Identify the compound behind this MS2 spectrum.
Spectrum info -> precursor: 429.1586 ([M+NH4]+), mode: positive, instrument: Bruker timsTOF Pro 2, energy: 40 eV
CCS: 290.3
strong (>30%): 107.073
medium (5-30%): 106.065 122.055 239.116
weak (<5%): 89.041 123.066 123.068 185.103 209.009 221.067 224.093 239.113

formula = C21H21N3O4S
smiles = Cc1cccc(NS(=O)(=O)c2cc(NC(=O)c3cc(C4CC4)on3)ccc2C)c1
